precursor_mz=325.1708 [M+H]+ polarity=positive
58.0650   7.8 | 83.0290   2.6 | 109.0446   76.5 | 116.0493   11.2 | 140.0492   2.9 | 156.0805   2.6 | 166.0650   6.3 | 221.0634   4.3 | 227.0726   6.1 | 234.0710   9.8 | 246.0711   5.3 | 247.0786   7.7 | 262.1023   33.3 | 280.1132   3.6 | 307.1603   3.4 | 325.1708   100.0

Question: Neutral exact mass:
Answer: 324.1638
Question: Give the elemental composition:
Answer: C20H21FN2O
Question: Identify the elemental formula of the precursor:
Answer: C20H22FN2O+
Question: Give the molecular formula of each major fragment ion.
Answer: 262.1023 C18H13FN+; 247.0786 C17H10FN+; 234.0710 C16H9FN+; 227.0726 C17H9N+; 166.0650 C12H8N+; 116.0493 C8H6N+; 109.0446 C7H6F+; 58.0650 C3H8N+
Question: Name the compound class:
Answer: Benzene and substituted derivatives / Phenylbutylamines
Question: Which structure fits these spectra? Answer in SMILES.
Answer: CN(C)CCCC1(c2ccc(F)cc2)OCc2cc(C#N)ccc21
Question: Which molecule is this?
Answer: Escitalopram
Question: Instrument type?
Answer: Orbitrap ID-X
Question: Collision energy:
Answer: stepped or merged NCE 20/30/60
